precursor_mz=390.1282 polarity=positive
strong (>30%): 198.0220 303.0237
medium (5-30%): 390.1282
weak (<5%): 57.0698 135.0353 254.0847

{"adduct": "[M+H]+", "candidate_formulas": "C19H20FN3O3S (0.0 ppm), C17H14F3N7O (-0.7 ppm), C18H22ClF2NO4 (+1.0 ppm), C13H23Cl2F2N5O2 (+3.2 ppm), C13H22ClF6NO3 (+4.3 ppm); 66 CHNOPSFCl formulas within 5 ppm", "formula": "C19H20FN3O3S", "diagnostic_ions": "57.0698 = butyl cation", "smiles": "CN(CCCC)S(=O)(=O)c1ccccc1-c1nc(-c2ccc(F)cc2)no1", "name": "N-BUTYL-2-[3-(4-FLUOROPHENYL)-1,2,4-OXADIAZOL-5-YL]-N-METHYLBENZENE-1-SULFONAMIDE", "instrument": "Orbitrap ID-X", "collision_energy": "20% (normalized)"}
